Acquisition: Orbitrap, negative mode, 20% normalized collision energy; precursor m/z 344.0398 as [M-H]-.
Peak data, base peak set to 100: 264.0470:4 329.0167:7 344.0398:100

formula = C17H12FNO4S
fragments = 329.0167 C16H8FNO4S-; 264.0470 C16H7FNO2-
smiles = CS(=O)(=O)c1ccc(Oc2cc(F)cc(C#N)c2)c2c1C(=O)CC2
